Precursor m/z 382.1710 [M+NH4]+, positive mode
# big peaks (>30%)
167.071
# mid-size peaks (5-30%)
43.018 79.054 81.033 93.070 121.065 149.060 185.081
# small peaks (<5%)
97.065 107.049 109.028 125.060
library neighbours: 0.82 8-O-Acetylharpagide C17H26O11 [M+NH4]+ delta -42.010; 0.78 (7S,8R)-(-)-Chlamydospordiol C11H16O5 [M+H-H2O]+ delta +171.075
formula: C15H24O10
class: Lipids and lipid-like molecules > Prenol lipids > Terpene glycosides
np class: Terpenoids / Monoterpenoids
name: Harpagide
smiles: CC1(O)CC(O)C2(O)C=COC(OC3OC(CO)C(O)C(O)C3O)C12
reported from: Scrophularia ningpoensis, Harpagophytum procumbens and 72 more
instrument: Orbitrap ID-X
collision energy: stepped or merged NCE 15/20/60
